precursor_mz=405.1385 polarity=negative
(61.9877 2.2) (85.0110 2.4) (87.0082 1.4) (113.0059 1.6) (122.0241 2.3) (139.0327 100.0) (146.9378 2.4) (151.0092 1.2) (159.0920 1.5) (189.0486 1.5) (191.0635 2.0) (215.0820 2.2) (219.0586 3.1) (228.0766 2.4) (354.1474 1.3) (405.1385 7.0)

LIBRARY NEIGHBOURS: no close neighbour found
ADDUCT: [M-H]-
NEUTRAL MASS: 406.1463
CANDIDATE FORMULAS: C22H22N4O2S (-1.4 ppm), C21H26O6S (+1.9 ppm), C11H27FN6O5S2 (-2.6 ppm), C17H26O11 (-4.3 ppm); 82 CHNOPSFCl formulas within 5 ppm
FORMULA: C22H22N4O2S
FRAGMENTS: 219.0586 C11H11N2OS-; 139.0327 C6H7N2S-
GROUPS: amide, thioether, benzene ring, indole, furan, pyrimidine
SMILES: Cc1cc(C)nc(SCc2ccc(C(=O)NCCc3c[nH]c4ccccc34)o2)n1
NAME: 5-{[(4,6-dimethylpyrimidin-2-yl)sulfanyl]methyl}-N-[2-(1H-indol-3-yl)ethyl]furan-2-carboxamide
INSTRUMENT: Orbitrap ID-X
COLLISION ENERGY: NCE 30
